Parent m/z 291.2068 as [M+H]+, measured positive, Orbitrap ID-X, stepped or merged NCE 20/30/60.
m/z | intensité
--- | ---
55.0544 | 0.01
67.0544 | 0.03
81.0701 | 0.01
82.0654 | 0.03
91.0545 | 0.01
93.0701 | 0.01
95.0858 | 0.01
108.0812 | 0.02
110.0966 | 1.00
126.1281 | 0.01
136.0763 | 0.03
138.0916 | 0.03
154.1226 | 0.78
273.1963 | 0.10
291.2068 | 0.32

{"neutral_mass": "290.1994", "precursor_ion": "C17H27N2O2+", "fragments": "273.1963 C17H25N2O+; 154.1226 C9H16NO+; 110.0966 C7H12N+", "neutral_losses": "H2O (water) to 273.1963", "formula": "C17H26N2O2", "rdbe": "6", "groups": "amide; phenol; secondary amine; benzene ring; piperidine", "smiles": "CCc1ccc(O)c(NC(=O)CC(C)C2CCCNC2)c1"}
